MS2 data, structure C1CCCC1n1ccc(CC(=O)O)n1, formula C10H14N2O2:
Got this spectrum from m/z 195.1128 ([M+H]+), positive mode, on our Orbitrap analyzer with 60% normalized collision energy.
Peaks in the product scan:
TALL [over 30%] | 81.044 [C4H5N2+]
MEDIUM [5 to 30%] | 69.070 [C5H9+] / 99.055 [C4H7N2O+] / 41.038 [C3H5+]
